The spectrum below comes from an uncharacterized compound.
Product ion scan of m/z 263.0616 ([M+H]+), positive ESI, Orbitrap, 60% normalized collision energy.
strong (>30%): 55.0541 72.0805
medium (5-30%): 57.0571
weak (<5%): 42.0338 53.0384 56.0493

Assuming [M+H]+, what neutral mass results? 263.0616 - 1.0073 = 262.0543 Da.
18 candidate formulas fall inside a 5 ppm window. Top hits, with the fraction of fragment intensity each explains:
C10H15ClN2O2S +0.2 ppm, 100%
C8H9ClF2N6 -0.8 ppm, 100%
C6H13F3N4S2 +3.6 ppm, 100%
Peak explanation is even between C10H15ClN2O2S and C8H9ClF2N6. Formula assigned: C10H15ClN2O2S (+0.2 ppm, RDBE 4).
Interpreting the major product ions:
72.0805 C4H10N+, loss of C6H6ClNO2S
57.0571 C3H7N+, loss of C7H9ClNO2S
55.0541 C4H7+, loss of C6H9ClN2O2S
Substructures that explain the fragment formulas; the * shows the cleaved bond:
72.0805 *C(C)(C)CN
55.0541 *CC(*)(C)C
We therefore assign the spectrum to CC(C)(CN)NS(=O)(=O)c1ccccc1Cl, a compound of formula C10H15ClN2O2S.
